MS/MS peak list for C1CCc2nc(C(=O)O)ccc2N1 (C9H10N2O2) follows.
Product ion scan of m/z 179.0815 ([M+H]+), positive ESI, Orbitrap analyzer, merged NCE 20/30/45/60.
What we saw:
**dominant (>30%)** 179.0815 [C9H11N2O2+] 151.0863 [C8H11N2O+] 133.0759 [C8H9N2+] 161.0708 [C9H9N2O+]
**intermediate (5-30%)** 106.0650 [C7H8N+] 79.0540 105.0446 [C6H5N2+] 118.0525 [C7H6N2+] 93.0571 [C6H7N+]
**minor (<5%)** 116.0494 [C8H6N+] 132.0682 [C8H8N2+] 95.0490 134.0599 [C8H8NO+] 67.0414 89.0384 [C7H5+] 86.0033
